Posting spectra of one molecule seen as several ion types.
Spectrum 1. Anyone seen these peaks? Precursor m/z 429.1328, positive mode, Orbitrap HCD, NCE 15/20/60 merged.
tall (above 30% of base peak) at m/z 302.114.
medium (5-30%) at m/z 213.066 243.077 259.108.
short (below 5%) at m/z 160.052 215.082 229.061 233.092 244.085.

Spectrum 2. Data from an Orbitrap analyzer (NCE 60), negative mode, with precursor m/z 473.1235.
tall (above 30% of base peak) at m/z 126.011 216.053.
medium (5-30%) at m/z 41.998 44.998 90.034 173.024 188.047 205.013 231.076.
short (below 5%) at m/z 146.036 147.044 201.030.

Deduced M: 428.1255 from 429.1328 as [M+H]+, 428.1253 from 473.1235 as [M+HCOO]-.
formula	C21H21ClN4O4
fragments	from the [M+HCOO]- precursor, 231.076 C12H11N2O3-, 146.036 C7H4N3O-, 90.034 C6H4N-, 41.998 CNO-
smiles	COc1ccc(-c2ccc(=O)n(CCNC(=O)Nc3ccccc3Cl)n2)cc1OC
